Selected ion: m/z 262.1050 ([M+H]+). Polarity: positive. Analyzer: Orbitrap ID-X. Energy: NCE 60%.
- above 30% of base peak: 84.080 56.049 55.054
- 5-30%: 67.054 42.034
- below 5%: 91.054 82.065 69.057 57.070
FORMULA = C12H14F3NO2
SMILES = FC(F)(F)Oc1ccc(OC2CCNCC2)cc1
